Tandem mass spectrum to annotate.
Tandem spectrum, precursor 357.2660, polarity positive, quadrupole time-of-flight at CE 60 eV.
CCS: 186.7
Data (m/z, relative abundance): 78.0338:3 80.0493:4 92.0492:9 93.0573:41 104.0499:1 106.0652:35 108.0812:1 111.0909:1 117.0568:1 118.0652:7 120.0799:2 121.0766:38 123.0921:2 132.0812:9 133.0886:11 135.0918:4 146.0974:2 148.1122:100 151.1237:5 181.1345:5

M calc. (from [M+H]+): 357.2660 - 1.0073 = 356.2587 Da
Accurate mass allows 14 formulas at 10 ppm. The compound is C21H32N4O (+3.1 ppm, 8 rings plus double bonds).
Annotated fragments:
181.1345 C10H17N2O+, loss of C11H16N2
148.1122 C10H14N+, loss of C11H19N3O
133.0886 C9H11N+, loss of C12H22N3O
132.0812 C9H10N+, loss of C12H23N3O
121.0766 C7H9N2+, loss of C14H24N2O
118.0652 C8H8N+, loss of C13H25N3O
106.0652 C7H8N+, loss of C14H25N3O
93.0573 C6H7N+, loss of C15H26N3O
92.0492 C6H6N+, loss of C15H27N3O
Observed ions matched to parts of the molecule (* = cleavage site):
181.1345 *C1CCOC1c1c(C)nn(C)c1C
148.1122 *C(CC(C)C)c1ccccn1
106.0652 *CC(*)c1ccccn1
93.0573 *C(*)c1ccccn1
Conclusion: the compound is C1COC(c2c(C)nn(C)c2C)C1CNC(CC(C)C)c1ccccn1, formula C21H32N4O.
